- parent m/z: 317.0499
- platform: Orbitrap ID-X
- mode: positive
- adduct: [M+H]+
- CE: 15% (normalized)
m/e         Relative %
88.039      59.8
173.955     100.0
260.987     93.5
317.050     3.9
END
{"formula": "C12H17BrN2O3", "rdbe": "5", "smiles": "CC(C)(C)OC(=O)NCCOc1cncc(Br)c1"}
